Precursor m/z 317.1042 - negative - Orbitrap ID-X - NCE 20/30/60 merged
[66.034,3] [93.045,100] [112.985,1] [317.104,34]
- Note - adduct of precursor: [M-H]-
- Anyone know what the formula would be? C18H14N4O2
- Which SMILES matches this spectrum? O=C(Nc1ccccc1C(=O)Nc1ccccn1)c1cccnc1
